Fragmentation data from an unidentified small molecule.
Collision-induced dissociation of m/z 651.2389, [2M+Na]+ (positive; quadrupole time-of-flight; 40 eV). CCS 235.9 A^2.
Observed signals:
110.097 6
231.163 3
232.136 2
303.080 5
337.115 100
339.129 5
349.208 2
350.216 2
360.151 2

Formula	C15H17F3N2O2
Smiles	O=C(c1ncccc1C(F)(F)F)N1CCC(O)C12CCCC2
